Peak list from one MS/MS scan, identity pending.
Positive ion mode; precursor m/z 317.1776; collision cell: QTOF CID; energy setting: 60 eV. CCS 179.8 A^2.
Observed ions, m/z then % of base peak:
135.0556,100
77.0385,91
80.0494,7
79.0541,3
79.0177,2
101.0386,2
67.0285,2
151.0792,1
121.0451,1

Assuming [M+H]+, subtracting the adduct gives 317.1776 - 1.0073 = 316.1703 Da for the neutral.
Elemental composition C17H21FN4O (+1.2 ppm, RDBE 9), picked from 26 formulas within 10 ppm.
Observed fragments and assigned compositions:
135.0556 C7H7N2O+, loss of C10H15FN2
79.0541 C6H7+, loss of C11H15FN4O
77.0385 C6H5+, loss of C11H17FN4O; phenyl
Substructure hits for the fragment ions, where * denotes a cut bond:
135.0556 *C(=O)c1cc(C2CC2)[nH]n1
79.0541 *c1cccc(*)c1
77.0385 *c1cccc(*)c1
All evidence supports C17H21FN4O with the connectivity CN(C)C(CNC(=O)c1cc(C2CC2)[nH]n1)c1cccc(F)c1.
